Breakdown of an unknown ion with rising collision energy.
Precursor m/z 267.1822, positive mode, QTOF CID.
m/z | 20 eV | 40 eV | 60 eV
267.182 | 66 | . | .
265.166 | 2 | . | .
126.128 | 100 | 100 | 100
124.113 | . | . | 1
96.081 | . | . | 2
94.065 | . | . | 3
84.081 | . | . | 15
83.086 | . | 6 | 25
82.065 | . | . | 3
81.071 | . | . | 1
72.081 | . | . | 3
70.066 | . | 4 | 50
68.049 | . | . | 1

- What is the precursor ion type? [M+H]+
- Fragmentation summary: 126.128 C8H16N+; 84.081 C5H10N+; 83.086 C6H11+; 70.066 C4H8N+
- What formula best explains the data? C13H22N4O2
- Which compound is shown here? 2-(2,5-dimethylpyrrolidin-1-yl)-N-[(5-methyl-1,2,4-oxadiazol-3-yl)methyl]propanamide
- Inferred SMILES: Cc1nc(CNC(=O)C(C)N2C(C)CCC2C)no1
